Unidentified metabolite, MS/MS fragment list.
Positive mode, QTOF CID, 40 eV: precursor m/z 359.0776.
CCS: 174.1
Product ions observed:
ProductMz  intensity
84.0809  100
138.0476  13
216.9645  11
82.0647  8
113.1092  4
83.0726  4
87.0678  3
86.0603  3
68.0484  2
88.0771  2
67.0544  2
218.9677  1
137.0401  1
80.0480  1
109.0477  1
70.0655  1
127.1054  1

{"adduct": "[M+H]+", "neutral_mass": "358.0692", "precursor_ion": "C15H21BrFN2O2+", "formula": "C15H20BrFN2O2", "groups": "amide; secondary amine; benzene ring; piperidine; aryl fluoride; aryl bromide", "smiles": "CC(Oc1ccc(F)cc1Br)C(=O)N(C)C1CCNCC1"}
